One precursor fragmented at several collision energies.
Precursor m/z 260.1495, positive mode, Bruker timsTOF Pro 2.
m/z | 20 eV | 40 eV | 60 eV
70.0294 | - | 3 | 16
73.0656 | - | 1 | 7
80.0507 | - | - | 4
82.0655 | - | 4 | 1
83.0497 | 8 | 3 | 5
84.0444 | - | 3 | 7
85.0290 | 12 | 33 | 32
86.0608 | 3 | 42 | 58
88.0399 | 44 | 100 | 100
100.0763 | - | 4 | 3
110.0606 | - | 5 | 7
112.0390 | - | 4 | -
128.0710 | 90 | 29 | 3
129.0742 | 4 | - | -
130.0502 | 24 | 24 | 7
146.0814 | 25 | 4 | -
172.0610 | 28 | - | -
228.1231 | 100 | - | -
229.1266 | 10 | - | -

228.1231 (C11H18NO4+) rules the low-energy spectrum, and 88.0399 (C3H6NO2+) rules the high-energy one.
- Ion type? [M+H]+
- Molecular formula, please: C12H21NO5
- Predicted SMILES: COC(C)(C)CC(=O)N1CCOC(CC(=O)O)C1
